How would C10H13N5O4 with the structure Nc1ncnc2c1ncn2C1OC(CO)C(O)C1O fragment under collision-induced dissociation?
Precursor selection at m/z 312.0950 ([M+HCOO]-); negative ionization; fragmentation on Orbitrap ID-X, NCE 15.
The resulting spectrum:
strong (>30%): 44.9978 134.0466 [C5H4N5-]
medium (5-30%): 266.0884 [C10H12N5O4-]
weak (<5%): 312.0938
